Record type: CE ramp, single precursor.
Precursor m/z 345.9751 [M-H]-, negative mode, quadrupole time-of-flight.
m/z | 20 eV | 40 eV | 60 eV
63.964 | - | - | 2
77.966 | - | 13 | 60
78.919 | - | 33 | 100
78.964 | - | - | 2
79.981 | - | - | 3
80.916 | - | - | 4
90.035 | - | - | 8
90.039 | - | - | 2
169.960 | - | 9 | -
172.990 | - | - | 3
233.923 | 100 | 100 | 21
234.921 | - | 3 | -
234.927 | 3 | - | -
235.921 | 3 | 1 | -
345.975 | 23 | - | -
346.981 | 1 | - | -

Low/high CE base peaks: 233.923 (C6H5BrNO2S-) / 78.919 (Br-).
Best-fit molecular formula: C12H14BrNO4S
2D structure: S(=O)(=O)(NC(CC(=O)O)C1CC1)c1ccccc1Br
